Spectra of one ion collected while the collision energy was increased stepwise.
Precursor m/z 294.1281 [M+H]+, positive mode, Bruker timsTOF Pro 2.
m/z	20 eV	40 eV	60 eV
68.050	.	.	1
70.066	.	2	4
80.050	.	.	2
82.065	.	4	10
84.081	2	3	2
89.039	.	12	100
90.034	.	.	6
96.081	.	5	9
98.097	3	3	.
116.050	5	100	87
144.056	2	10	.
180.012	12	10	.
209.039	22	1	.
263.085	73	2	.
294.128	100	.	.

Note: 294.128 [C14H20N3O2S+] is the top peak at low CE, replaced by 89.039 [C7H5+] once the energy is high.
FRAGMENTS: 263.085 C13H15N2O2S+; 209.039 C9H9N2O2S+; 180.012 C8H6NO2S+; 116.050 C8H6N+; 89.039 C7H5+
FORMULA: C14H19N3O2S
SMILES: CNCC1CCCN1S(=O)(=O)c1ccc(C#N)cc1C
NAME: 3-methyl-4-({2-[(methylamino)methyl]pyrrolidin-1-yl}sulfonyl)benzonitrile
